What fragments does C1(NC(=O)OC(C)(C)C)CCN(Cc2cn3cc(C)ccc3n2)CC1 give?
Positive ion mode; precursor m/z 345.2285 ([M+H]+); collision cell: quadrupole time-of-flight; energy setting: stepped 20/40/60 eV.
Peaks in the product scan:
strong (>30%): 245.177 145.076
medium (5-30%): 345.229 228.150 119.061
weak (<5%): 92.050
Collision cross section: 192.3
